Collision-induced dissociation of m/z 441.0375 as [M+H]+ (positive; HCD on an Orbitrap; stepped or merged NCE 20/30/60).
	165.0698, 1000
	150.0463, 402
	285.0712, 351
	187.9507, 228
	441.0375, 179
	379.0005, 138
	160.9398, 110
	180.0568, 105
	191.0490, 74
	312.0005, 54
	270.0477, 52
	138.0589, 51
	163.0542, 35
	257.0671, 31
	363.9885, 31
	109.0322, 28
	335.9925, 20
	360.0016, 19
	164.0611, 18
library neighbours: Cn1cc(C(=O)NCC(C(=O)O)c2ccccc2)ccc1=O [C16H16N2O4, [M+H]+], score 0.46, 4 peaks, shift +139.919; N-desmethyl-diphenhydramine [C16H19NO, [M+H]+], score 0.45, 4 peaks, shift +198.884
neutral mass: 440.0296
formula: C17H15BrF2N4O3
class: Benzene and substituted derivatives / Benzoic acids and derivatives
smiles: Cn1cnc2c(F)c(Nc3ccc(Br)cc3F)c(C(=O)NOCCO)cc21
name: Binimetinib
